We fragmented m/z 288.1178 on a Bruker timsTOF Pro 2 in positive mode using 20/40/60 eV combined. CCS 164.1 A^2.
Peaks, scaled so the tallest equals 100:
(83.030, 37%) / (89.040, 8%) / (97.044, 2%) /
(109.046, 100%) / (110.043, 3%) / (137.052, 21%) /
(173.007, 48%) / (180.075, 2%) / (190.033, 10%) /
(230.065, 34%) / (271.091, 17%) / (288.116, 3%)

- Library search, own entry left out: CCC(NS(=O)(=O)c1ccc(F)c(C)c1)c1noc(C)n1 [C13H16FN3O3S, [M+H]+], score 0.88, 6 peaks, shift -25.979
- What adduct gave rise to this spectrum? [M+NH4]+
- Formula: C12H15FN2O2S
- What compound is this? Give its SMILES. CCC(CC#N)NS(=O)(=O)c1c(C)cccc1F
